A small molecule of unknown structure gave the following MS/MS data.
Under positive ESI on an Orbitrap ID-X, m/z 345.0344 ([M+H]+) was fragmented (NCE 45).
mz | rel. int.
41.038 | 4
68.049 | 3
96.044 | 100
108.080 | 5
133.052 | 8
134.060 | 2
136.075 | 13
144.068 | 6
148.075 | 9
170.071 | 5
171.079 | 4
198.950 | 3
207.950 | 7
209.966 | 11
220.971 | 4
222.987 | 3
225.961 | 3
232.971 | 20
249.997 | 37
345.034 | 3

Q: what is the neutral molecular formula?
C15H13BrN4O
SMILES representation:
N#Cc1cc(Br)cnc1N1CC(COc2cccnc2)C1
Name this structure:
5-bromo-2-{3-[(pyridin-3-yloxy)methyl]azetidin-1-yl}pyridine-3-carbonitrile
